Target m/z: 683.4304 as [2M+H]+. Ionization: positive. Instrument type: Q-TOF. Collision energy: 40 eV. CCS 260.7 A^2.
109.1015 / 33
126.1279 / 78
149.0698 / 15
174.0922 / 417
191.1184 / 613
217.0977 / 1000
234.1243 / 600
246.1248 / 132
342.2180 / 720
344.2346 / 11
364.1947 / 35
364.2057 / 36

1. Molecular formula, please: C20H27N3O2
2. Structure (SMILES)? O=C(NCCC1=CCCCC1)NCc1cccc(NC(=O)C2CC2)c1
